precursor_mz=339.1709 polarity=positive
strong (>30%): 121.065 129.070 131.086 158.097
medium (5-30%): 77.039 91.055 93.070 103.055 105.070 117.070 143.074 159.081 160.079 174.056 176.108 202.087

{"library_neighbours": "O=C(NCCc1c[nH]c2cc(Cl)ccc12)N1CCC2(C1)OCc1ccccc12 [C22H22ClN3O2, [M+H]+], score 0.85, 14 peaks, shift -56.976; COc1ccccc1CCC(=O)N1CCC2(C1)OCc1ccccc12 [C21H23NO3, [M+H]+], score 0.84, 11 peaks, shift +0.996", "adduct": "[M+H]+", "formula": "C20H22N2O3", "fragments": "174.056 C10H8NO2+, 158.097 C11H12N+, 143.074 C10H9N+, 131.086 C10H11+, 129.070 C10H9+, 121.065 C8H9O+, 103.055 C8H7+, 91.055 C7H7+", "diagnostic_ions": "91.055 = benzyl/tropylium", "groups": "phenol; urea; benzene ring; pyrrolidine", "smiles": "C1CC2(CN1C(=O)NC(C)c1cccc(O)c1)OCc1ccccc12", "instrument": "Bruker timsTOF Pro 2", "collision_energy": "40 eV", "ccs": "186.4"}
